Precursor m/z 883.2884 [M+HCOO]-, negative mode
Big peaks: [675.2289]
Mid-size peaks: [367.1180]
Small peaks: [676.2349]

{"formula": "C39H50O20", "fragments": "675.2289 C33H39O15-; 367.1180 C21H19O6-", "class": "Phenylpropanoids and polyketides > Flavonoids", "name": "Epimedin A1", "smiles": "COc1ccc(-c2oc3c(CC=C(C)C)c(OC4OC(CO)C(O)C(O)C4O)cc(O)c3c(=O)c2OC2OC(C)C(O)C(OC3OC(CO)C(O)C(O)C3O)C2O)cc1", "instrument": "Orbitrap ID-X", "collision_energy": "15% (normalized)"}
